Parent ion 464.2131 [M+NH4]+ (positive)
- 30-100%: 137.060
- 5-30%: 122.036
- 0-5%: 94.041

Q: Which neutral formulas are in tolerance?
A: C20H30O11 (+1.0 ppm), C18H32F2O8S (+1.5 ppm), C19H34ClF2O5P (-1.7 ppm), C20H29F6O2P (-3.7 ppm); 104 CHNOPSFCl formulas within 5 ppm
Q: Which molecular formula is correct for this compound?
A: C20H30O11
Q: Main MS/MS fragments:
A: 137.060 C8H9O2+; 122.036 C7H6O2+
Q: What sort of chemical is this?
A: Benzenoids / Benzene and substituted derivatives
Q: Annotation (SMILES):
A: OC(C(=O)OCc1ccc(OC2OC(CO)C(O)C(O)C2O)c(OC)c1)C(C)(O)CC
Q: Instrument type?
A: Orbitrap ID-X
Q: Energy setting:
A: NCE 60
